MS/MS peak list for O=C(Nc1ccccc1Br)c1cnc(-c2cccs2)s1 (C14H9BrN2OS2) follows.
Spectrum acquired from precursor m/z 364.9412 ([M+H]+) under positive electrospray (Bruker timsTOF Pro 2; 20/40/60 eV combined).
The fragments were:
m/e|INTENSITY (%)
364.942|100
286.023|5
285.016|6
167.995|47
166.987|26
165.978|4
139.975|18
136.022|4
126.968|5
124.022|3
110.007|8
96.003|2
